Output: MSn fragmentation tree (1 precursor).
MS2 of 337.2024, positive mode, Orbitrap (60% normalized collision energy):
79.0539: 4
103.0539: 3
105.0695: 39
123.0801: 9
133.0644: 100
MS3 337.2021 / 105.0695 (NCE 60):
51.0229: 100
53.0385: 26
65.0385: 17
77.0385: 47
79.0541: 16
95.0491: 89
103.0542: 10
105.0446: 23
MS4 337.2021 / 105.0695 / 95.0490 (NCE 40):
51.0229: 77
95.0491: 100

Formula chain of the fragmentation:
C20H25N4O+, minus C12H16N4O gives C8H9+
{"adduct": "[M+H]+", "formula": "C20H24N4O", "smiles": "Cc1ccc(C(=O)N2CCN(c3ccc(C4CC4)nn3)CC2)c(C)c1"}
